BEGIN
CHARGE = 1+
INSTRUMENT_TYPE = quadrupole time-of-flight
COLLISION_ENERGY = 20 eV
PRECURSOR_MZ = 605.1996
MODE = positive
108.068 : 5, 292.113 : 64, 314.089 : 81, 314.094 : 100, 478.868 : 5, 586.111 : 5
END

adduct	[2M+Na]+
formula	C14H17N3O2S
precursor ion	C28H34N6NaO4S2+
smiles	COc1ccc(SCC(=O)Nc2cc(C)nn2C)cc1
